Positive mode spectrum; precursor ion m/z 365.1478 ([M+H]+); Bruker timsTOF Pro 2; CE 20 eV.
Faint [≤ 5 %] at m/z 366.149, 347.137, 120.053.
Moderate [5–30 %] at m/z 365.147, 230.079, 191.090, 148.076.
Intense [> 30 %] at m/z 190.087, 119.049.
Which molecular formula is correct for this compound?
C19H19F3N2O2
What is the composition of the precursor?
C19H20F3N2O2+
Can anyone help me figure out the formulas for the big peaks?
230.079 C11H11F3NO+, 190.087 C11H12NO2+, 119.049 C8H7O+
Top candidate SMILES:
c1(C)cccc(C(=O)NCCC(=O)NCc2cccc(C(F)(F)F)c2)c1
